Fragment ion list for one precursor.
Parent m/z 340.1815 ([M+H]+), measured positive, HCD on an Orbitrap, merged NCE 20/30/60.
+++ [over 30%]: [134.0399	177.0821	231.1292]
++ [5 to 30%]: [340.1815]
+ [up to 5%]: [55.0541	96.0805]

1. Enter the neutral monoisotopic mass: 339.1747
2. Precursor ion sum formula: C20H23FN3O+
3. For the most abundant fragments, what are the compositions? 231.1292 C14H16FN2+; 177.0821 C10H10FN2+; 134.0399 C8H5FN+
4. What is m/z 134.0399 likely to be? C8H5FN+
5. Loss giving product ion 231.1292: C6H7NO
6. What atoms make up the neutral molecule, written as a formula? C20H22FN3O
7. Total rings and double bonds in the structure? 11
8. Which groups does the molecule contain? tertiary amine, nitrile, benzene ring, pyridine, piperidine, aryl fluoride
9. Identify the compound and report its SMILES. Cc1cc(OCC2CCCN(Cc3ccc(C#N)cc3F)C2)ccn1
